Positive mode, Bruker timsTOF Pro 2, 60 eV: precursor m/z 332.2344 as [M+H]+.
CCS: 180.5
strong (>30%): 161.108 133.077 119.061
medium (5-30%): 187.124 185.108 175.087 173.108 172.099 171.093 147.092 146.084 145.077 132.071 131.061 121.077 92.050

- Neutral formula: C19H29N3O2
- Give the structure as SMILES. CC1CCCCN1C(=O)CNc1ccccc1N1CCC(O)CC1
